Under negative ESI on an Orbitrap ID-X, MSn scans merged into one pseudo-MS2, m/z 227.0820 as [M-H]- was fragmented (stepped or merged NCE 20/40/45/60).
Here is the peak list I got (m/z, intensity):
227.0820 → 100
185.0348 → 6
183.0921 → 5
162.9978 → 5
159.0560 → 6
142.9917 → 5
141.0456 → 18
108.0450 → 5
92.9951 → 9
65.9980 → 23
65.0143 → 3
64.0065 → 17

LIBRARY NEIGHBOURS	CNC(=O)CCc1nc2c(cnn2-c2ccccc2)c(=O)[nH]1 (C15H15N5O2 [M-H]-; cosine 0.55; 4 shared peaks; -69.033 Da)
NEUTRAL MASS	228.0899
FORMULA	C13H12N2O2
RDBE	9
SMILES	O=C(O)c1cnn(-c2ccccc2)c1C1CC1
NAME	5-cyclopropyl-1-phenyl-1H-pyrazole-4-carboxylic acid
